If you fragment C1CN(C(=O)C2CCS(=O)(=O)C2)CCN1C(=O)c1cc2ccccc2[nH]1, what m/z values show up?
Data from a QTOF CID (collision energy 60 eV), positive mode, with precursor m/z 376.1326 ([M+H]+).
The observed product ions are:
# BIG PEAKS [over 30%]
144.0446 [C9H6NO+]; 116.0501 [C8H6N+]; 89.0393
# MID-SIZE PEAKS [5 to 30%]
129.0013 [C5H5O2S+]; 113.0711 [C5H9N2O+]
# SMALL PEAKS [up to 5%]
73.0115 [C3H5S+]; 87.0922 [C4H11N2+]; 85.0121
Ion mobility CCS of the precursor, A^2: 182.9
